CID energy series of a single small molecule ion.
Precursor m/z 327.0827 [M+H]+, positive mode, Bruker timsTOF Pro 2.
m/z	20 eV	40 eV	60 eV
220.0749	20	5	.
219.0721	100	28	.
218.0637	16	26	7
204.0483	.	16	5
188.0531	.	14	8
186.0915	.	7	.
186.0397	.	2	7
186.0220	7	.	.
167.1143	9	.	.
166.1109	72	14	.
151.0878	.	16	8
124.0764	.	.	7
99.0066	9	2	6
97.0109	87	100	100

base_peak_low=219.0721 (C12H13NOS+); base_peak_high=97.0109 (C5H5S+)
Q: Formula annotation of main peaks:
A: 219.0721 C12H13NOS+; 218.0637 C12H12NOS+; 204.0483 C11H10NOS+; 188.0531 C11H10NS+; 97.0109 C5H5S+
Q: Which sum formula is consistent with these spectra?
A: C14H18N2O3S2
Q: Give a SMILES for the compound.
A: COc1cc(NCc2ccsc2)ccc1S(=O)(=O)N(C)C
Q: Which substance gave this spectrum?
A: 2-methoxy-N,N-dimethyl-4-{[(thiophen-3-yl)methyl]amino}benzene-1-sulfonamide
